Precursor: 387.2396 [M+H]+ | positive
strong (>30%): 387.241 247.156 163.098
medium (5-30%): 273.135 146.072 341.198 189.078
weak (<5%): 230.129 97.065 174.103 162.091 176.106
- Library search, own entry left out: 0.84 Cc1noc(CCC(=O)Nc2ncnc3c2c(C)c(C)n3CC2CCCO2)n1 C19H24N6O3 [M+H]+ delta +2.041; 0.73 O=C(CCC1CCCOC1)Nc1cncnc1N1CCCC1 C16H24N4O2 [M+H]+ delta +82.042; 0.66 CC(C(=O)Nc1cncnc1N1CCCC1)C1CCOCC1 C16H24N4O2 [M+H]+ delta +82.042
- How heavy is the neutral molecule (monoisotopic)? 386.2318
- Write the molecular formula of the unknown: C21H30N4O3
- MS2 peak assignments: 341.198 C19H25N4O2+, 273.135 C14H17N4O2+, 247.156 C13H19N4O+, 163.098 C8H11N4+, 146.072 C8H8N3+
- Which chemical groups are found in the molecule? amide; pyrimidine
- What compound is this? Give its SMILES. CCOC1CC(CC(=O)Nc2ncnc3c2c(C)c(C)n3CC2CCCO2)C1
- Instrument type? Bruker timsTOF Pro 2
- Collision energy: stepped 20/40/60 eV
- Collision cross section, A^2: 200.1
